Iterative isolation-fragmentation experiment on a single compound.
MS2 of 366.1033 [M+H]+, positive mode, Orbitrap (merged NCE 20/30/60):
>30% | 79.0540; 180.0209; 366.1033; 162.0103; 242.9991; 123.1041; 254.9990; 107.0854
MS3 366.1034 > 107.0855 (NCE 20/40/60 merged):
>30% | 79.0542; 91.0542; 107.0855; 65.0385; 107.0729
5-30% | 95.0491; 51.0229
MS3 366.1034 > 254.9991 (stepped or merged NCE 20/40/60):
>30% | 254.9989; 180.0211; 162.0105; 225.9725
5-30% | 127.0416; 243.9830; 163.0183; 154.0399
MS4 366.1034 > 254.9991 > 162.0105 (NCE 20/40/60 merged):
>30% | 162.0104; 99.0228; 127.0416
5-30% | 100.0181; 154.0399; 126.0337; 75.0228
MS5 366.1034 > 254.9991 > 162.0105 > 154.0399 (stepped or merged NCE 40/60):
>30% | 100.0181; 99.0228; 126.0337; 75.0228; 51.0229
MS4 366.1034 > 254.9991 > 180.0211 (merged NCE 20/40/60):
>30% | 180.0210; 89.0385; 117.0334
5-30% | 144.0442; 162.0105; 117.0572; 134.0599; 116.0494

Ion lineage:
C17H21ClN3O2S+ -(C9H10ClN3O2S)-> C8H11+
C17H21ClN3O2S+ -(C7H13N)-> C10H8ClN2O2S+ -(CH3NO2S)-> C9H5ClN+
1. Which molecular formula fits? C17H20ClN3O2S
2. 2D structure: NCC1CN(S(=O)(=O)c2cccc3c(Cl)ccnc23)C2(CCC2)C1
